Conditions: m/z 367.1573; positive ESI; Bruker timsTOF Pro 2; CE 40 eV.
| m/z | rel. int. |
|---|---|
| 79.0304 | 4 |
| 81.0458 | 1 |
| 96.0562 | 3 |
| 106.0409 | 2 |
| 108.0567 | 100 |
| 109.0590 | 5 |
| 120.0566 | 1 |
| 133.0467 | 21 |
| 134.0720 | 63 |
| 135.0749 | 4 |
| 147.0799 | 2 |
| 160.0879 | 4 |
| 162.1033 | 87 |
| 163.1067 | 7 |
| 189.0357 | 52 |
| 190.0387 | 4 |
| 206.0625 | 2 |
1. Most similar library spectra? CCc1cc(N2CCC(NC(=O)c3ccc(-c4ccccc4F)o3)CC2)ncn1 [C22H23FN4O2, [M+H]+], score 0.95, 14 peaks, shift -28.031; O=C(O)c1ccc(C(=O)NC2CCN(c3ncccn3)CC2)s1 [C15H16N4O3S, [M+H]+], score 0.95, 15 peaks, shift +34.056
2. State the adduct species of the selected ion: [M+H]+
3. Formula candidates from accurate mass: C15H22F4N4S (-0.3 ppm), C9H24F2N6O5S (+0.9 ppm), C20H19FN4O2 (+2.2 ppm), C11H26F3N4O2PS (+9.3 ppm), C16H15FN10 (+9.6 ppm); 88 CHNOPSFCl formulas within 10 ppm
4. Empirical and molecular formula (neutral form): C20H19FN4O2
5. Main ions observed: 189.0357 C11H6FO2+; 133.0467 C9H6F+; 96.0562 C4H6N3+
6. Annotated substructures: amide; benzene ring; piperidine; furan; pyrimidine; aryl fluoride
7. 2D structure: O=C(NC1CCN(c2ncccn2)CC1)c1ccc(-c2ccccc2F)o1
